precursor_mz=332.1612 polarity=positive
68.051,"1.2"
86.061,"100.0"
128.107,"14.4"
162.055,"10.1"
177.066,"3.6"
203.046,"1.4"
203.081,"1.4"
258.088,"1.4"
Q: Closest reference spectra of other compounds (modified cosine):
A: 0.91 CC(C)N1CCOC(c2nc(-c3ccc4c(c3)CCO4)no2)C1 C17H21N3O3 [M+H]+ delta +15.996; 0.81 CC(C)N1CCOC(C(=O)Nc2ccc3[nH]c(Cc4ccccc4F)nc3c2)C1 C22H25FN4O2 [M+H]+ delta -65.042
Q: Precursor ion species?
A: [M+H]+
Q: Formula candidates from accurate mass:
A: C9H23ClFN7O3 (+1.3 ppm), C17H21N3O4 (+2.2 ppm), C14H25ClF3NO2 (+4.0 ppm), C12H21F4N3O3 (+6.1 ppm); 44 CHNOPSFCl formulas within 10 ppm
Q: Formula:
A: C17H21N3O4
Q: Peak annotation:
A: 177.066 C9H9N2O2+; 128.107 C7H14NO+; 86.061 C4H8NO+
Q: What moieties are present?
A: ester; methoxy; tertiary amine; benzene ring; morpholine
Q: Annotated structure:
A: COC(=O)c1ccc(-c2noc(C3CN(C(C)C)CCO3)n2)cc1
Q: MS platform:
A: Bruker timsTOF Pro 2
Q: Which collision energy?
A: 40 eV
Q: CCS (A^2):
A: 192.5
